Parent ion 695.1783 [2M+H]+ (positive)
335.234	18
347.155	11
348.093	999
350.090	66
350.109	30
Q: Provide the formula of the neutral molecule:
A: C15H14FN5O2S
Q: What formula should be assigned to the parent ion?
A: C30H29F2N10O4S2+
Q: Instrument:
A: Bruker timsTOF Pro 2
Q: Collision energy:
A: 20 eV
Q: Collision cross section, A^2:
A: 245.4
